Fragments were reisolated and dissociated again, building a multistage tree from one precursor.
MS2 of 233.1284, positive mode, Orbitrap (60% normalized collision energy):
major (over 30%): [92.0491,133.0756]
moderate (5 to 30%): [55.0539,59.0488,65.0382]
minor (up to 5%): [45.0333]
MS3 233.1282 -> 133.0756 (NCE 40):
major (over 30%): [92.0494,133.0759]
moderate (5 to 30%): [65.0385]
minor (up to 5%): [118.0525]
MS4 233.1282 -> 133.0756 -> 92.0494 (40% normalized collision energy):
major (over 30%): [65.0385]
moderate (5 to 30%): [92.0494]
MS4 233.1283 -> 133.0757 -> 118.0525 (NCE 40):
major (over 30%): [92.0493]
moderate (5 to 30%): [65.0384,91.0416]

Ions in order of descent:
C13H17N2O2+ -(C5H8O2)-> C8H9N2+ -(C2H3N)-> C6H6N+
C13H17N2O2+ -(C5H8O2)-> C8H9N2+ -(CH3)-> C7H6N2+
ADDUCT	[M+H]+
FORMULA	C13H16N2O2
SMILES	C(C)(C)C(C(=O)O)n1c(C)nc2ccccc21
